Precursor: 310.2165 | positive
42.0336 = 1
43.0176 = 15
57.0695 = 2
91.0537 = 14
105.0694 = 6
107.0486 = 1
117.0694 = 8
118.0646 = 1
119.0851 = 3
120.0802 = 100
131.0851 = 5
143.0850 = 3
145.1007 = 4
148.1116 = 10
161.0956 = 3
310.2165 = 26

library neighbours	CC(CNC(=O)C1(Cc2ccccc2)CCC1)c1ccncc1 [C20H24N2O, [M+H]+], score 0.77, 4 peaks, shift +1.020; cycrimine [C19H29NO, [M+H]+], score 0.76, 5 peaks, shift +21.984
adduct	[M+H]+
formula	C21H27NO
fragments	148.1116 C10H14N+; 145.1007 C11H13+; 131.0851 C10H11+; 120.0802 C8H10N+; 117.0694 C9H9+; 105.0694 C8H9+; 91.0537 C7H7+; 43.0176 C2H3O+
rdbe	9
smiles	CC1C(c2ccccc2)N(C)C(c2ccccc2)C(C)C1(C)O
instrument	Orbitrap ID-X
collision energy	45% (normalized)
